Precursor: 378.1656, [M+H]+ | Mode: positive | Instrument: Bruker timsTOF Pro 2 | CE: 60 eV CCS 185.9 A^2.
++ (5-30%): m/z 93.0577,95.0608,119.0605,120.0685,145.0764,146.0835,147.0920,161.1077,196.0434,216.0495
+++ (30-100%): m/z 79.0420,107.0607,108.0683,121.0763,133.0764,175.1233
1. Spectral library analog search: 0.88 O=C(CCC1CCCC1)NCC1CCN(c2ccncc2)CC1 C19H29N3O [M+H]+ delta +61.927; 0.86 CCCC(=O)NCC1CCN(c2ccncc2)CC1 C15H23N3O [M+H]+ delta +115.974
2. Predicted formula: C17H18F3N7
3. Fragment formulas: 133.0764 C8H9N2+, 121.0763 C7H9N2+, 107.0607 C6H7N2+
4. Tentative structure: FC(F)(F)c1nc(NCC2CCN(c3ccncc3)CC2)c2nc[nH]c2n1
